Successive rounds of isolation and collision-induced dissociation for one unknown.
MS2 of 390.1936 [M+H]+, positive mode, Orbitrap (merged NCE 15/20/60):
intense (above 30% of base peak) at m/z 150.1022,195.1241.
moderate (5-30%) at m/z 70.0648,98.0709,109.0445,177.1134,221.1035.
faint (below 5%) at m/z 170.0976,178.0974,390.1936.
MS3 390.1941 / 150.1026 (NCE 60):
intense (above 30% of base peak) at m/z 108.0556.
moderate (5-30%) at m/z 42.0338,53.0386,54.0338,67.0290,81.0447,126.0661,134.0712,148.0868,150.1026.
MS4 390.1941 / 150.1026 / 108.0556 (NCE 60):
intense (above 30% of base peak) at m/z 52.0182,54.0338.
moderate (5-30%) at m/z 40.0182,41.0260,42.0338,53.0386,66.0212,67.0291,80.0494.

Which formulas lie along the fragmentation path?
C19H25FN5O3+, minus C11H13FN2O3 gives C8H12N3+, minus C3H6 gives C5H6N3+
What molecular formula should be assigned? C19H24FN5O3. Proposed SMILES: OCC(Cc1ccc(F)cc1)NC(=O)NC1CCCN(c2ccn(C)n2)C1=O.
